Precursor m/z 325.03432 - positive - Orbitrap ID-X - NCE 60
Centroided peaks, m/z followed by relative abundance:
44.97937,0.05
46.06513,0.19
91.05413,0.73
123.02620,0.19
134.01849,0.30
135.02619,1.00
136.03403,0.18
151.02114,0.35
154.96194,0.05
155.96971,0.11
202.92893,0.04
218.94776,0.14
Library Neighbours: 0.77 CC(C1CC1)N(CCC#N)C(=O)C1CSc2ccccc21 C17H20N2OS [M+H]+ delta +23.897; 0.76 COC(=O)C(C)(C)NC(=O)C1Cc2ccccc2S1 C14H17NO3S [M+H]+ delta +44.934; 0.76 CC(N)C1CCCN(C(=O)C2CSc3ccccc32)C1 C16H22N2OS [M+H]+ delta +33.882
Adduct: [M+H]+
Formula: C10H16N2O4S3
Precursor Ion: C10H17N2O4S3+
Fragments: 135.02619 C8H7S+, 134.01849 C8H6S+, 123.02620 C7H7S+
Smiles: CCNC1CC(C)S(=O)(=O)c2sc(S(N)(=O)=O)cc21
Name: dorzolamide
